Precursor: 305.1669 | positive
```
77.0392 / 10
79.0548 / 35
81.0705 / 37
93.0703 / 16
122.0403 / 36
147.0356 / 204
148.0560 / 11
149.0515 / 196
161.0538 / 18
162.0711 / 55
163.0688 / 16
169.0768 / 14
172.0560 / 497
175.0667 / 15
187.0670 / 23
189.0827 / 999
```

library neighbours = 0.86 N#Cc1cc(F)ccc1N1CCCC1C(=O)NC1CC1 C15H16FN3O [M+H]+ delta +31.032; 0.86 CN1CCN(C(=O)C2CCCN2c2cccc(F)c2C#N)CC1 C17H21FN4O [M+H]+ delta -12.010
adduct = [M+H]+
formula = C17H21FN2O2
fragments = 189.0827 C11H10FN2+; 172.0560 C11H7FN+; 162.0711 C10H9FN+; 149.0515 C8H6FN2+; 147.0356 C8H4FN2+; 122.0403 C7H5FN+; 81.0705 C6H9+
groups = alcohol, aniline nitrogen, nitrile, benzene ring, pyrrolidine, aryl fluoride
smiles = CC1(O)CCOCC1C1CCCN1c1cccc(F)c1C#N
instrument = Bruker timsTOF Pro 2
collision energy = 40 eV
ccs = 166.9
